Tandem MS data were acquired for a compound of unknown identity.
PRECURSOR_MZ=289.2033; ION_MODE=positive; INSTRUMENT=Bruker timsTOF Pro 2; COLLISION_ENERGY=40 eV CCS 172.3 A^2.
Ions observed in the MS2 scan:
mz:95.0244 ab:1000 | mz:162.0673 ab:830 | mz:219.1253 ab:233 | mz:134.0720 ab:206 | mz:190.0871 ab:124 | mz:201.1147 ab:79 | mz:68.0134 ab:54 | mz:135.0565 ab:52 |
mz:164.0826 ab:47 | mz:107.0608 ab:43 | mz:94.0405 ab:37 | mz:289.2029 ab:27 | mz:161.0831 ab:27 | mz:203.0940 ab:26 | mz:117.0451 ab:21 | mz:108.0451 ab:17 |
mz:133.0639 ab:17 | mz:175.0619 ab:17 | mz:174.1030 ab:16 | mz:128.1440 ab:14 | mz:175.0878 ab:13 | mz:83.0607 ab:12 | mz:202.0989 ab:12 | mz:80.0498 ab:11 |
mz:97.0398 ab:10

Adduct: [M+H]+
Formula: C16H24N4O
Smiles: CC(C)C(C)N(C(=O)c1cnc(C2CC2)nc1N)C1CC1
